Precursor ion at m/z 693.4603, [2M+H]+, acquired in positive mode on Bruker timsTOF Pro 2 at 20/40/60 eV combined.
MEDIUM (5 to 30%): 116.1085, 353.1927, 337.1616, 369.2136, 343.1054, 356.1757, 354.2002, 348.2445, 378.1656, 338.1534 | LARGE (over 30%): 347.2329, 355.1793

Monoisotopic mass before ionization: 346.2256
Chemical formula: C20H30N2O3
What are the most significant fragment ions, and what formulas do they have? 347.2329 C20H31N2O3+; 116.1085 C6H14NO+
Name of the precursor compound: 1-[3-(benzyloxy)-2,2-dimethylcyclobutyl]-3-[(3-hydroxycyclobutyl)methyl]-3-methylurea
Canonical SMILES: CN(CC1CC(O)C1)C(=O)NC1CC(OCc2ccccc2)C1(C)C
